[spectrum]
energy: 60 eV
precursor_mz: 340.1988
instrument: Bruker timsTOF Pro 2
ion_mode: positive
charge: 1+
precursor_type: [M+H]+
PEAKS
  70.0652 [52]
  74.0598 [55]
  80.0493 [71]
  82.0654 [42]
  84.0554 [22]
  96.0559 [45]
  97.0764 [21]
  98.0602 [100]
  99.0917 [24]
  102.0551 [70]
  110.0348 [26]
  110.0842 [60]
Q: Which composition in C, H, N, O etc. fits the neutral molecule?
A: C15H25N5O4
Q: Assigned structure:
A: CCCn1[nH]ccc1=NC(=O)CN1CC(O)C(N(C)CC(=O)O)C1
